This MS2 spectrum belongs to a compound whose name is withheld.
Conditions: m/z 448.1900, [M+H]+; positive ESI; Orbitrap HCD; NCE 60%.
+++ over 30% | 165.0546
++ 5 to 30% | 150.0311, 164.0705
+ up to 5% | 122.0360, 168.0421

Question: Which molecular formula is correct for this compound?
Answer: C22H29N3O5S
Question: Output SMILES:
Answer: c1(CN2CCN(S(=O)(=O)CCNC(=O)c3c(OC)cccc3OC)CC2)ccccc1
